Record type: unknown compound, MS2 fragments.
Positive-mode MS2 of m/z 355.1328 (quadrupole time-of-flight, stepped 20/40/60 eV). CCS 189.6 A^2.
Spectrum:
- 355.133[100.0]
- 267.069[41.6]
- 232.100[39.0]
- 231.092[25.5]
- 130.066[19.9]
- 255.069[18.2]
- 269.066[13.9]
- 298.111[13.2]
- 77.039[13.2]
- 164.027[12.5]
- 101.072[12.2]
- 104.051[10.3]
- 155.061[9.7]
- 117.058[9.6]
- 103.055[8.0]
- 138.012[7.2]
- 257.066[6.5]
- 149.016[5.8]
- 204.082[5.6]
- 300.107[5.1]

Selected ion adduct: [M+H]+. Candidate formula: C19H19ClN4O. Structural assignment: CNC(=O)N(C)Cc1cn(-c2ccccc2)nc1-c1ccc(Cl)cc1.
